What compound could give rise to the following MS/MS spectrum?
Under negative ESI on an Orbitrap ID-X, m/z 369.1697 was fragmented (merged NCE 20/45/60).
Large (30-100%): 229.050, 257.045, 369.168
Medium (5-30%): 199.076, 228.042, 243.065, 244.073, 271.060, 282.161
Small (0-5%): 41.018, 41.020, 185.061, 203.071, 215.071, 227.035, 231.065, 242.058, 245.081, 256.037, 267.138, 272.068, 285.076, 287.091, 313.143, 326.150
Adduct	[M-H]-
Neutral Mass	370.1780
Fragments	282.161 C19H22O2-; 271.060 C15H11O5-; 257.045 C14H9O5-; 244.073 C14H12O4-; 243.065 C14H11O4-; 229.050 C13H9O4-; 228.042 C13H8O4-; 199.076 C13H11O2-
Formula	C22H26O5
Rdbe	10
Groups	ketone; phenol; methoxy; benzene ring; prenyl
Smiles	COC1=C(C)C(=O)c2c(cc(O)c3c2OC(C)C3(C)CCC=C(C)C)C1=O
Name	Furaquinocin C
